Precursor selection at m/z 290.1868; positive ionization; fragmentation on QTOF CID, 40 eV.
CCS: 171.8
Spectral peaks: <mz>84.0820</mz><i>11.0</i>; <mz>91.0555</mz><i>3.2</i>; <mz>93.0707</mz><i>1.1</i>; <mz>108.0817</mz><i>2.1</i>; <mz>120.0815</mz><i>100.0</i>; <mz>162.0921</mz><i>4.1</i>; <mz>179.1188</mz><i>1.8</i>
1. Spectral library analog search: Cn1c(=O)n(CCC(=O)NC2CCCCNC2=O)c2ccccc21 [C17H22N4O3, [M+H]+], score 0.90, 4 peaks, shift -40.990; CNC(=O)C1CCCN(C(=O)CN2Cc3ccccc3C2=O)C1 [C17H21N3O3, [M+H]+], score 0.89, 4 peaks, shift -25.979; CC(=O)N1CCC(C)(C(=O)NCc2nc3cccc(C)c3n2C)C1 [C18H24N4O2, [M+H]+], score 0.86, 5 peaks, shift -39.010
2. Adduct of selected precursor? [M+H]+
3. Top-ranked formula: C16H23N3O2
4. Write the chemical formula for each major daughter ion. 162.0921 C10H12NO+; 120.0815 C8H10N+; 91.0555 C7H7+; 84.0820 C5H10N+
5. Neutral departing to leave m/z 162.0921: C6H12N2O
6. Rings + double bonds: 7
7. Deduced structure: Cc1cccc(N(CCC(N)=O)C(=O)CNCC2CC2)c1
